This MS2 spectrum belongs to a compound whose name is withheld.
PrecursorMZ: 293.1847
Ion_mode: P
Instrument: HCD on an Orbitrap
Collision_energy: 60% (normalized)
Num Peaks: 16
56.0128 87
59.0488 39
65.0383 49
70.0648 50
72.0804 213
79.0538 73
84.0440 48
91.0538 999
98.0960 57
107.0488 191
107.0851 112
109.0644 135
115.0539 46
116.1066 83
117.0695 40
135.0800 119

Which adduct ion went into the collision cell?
[M+H]+
Formula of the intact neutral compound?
C16H24N2O3
Structure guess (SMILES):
N(Cc1ccccc1OCC)C(=O)N1CCCOC(C)C1
